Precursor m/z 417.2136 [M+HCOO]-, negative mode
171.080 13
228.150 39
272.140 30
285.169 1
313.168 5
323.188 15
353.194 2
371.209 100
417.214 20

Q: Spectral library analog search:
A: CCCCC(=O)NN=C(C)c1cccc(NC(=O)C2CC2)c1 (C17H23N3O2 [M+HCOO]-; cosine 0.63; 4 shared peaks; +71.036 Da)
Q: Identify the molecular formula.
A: C20H28N4O3
Q: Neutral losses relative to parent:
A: CH2O2 (formic acid from the adduct) to 371.209
Q: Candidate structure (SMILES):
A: CC(C)(C)n1nc(C)c2c(C(=O)N3CC(O)CC3CO)cc(C3CC3)nc21
Q: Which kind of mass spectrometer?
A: Bruker timsTOF Pro 2
Q: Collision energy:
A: stepped 20/40/60 eV
Q: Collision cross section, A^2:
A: 208.4
